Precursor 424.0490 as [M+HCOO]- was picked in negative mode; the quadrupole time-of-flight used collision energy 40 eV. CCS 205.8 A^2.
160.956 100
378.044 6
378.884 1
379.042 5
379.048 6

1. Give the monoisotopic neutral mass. 379.0490
2. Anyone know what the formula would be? C17H15Cl2N3O3
3. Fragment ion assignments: 379.048 C17H15Cl2N3O3-, 378.044 C17H14Cl2N3O3-, 160.956 C6H3Cl2O-
4. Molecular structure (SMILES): NC(=O)c1ccc(C(=O)N2CCC(Oc3ccc(Cl)c(Cl)c3)C2)nc1
5. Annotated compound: 6-[3-(3,4-dichlorophenoxy)pyrrolidine-1-carbonyl]pyridine-3-carboxamide
